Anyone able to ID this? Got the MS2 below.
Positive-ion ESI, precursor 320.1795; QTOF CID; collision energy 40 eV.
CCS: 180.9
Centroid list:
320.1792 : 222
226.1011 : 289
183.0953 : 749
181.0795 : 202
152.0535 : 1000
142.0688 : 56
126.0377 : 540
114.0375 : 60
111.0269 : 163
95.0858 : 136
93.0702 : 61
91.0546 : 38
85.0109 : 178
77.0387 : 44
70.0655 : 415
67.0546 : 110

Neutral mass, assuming [M+H]+: 320.1795 - 1.0073 = 319.1722 Da.
Of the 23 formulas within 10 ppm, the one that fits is C17H25N3OS (+1.2 ppm, RDBE 7).
Subformula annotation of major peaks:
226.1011 C10H16N3OS+, loss of C7H10
183.0953 C9H15N2S+, loss of C8H11NO
181.0795 C9H13N2S+, loss of C8H13NO
152.0535 C8H10NS+, loss of C9H16N2O
126.0377 C6H8NS+, loss of C11H18N2O
111.0269 C6H7S+, loss of C11H19N3O
95.0858 C7H11+, loss of C10H15N3OS
70.0655 C4H8N+, loss of C13H18N2OS
67.0546 C5H7+, loss of C12H19N3OS
These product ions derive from Cc1nc2c(s1)C(N(C)C(=O)NC(C1CC1)C1CC1)CCC2, molecular formula C17H25N3OS.
